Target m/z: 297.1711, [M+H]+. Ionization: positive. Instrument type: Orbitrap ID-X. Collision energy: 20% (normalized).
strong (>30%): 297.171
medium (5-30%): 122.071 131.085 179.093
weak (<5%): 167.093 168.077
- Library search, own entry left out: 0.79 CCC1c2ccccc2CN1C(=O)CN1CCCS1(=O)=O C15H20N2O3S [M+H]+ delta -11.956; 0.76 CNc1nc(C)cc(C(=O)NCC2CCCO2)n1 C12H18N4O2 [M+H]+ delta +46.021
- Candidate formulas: C17H20N4O (+0.4 ppm), C17H28S2 (+2.0 ppm), C14H21FN4O2 (-3.5 ppm), C16H24O5 (+4.9 ppm); 9 CHNOPSFCl formulas within 5 ppm
- Determine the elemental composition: C17H20N4O
- Major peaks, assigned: 179.093 C8H11N4O+, 131.085 C10H11+, 122.071 C6H8N3+
- What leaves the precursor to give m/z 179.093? C9H10
- In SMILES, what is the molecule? CNc1nc(C)cc(C(=O)N2CCC(c3ccccc3)C2)n1
